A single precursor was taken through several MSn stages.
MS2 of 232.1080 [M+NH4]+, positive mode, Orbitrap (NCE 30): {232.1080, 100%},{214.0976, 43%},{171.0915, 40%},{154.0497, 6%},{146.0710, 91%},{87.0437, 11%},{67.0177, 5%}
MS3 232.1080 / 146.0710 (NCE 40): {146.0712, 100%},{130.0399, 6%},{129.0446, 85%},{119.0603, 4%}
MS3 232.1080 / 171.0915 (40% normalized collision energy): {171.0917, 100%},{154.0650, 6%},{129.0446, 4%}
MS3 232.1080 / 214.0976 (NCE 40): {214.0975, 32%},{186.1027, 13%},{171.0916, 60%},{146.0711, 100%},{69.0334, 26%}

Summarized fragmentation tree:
C12H14N3O2+, minus CH3NO2 gives C11H11N2+
C12H14N3O2+, minus H2O gives C12H12N3O+
formula: C12H10N2O2
smiles: c1cncc(Nc2ccc(C(=O)O)cc2)c1
name: 4-[(pyridin-3-yl)amino]benzoic acid
